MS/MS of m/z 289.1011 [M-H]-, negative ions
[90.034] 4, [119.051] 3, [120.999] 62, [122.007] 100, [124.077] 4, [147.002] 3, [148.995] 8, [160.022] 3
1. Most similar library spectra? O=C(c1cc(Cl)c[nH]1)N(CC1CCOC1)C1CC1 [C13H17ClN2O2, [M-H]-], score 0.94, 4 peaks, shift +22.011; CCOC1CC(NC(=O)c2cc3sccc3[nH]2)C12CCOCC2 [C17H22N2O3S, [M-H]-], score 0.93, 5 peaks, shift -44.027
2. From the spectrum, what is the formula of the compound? C15H18N2O2S
3. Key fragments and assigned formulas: 148.995 C7H3NOS-; 122.007 C6H4NS-; 120.999 C6H3NS-
4. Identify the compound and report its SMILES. c1c(C(=O)N2CC(C)OC3(CCC3)C2)[nH]c2ccsc12
5. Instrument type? Bruker timsTOF Pro 2
6. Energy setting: 60 eV
7. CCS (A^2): 180.1
